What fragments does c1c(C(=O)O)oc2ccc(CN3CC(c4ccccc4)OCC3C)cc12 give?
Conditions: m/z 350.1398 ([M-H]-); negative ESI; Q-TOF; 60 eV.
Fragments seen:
[
77.0398 = 0.081 = C6H5-
101.0401 = 0.309 = C8H5-
107.0501 = 0.030 = C7H7O-
129.0342 = 0.078 = C9H5O-
130.0423 = 1.000 = C9H6O-
]
Collision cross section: 201.3
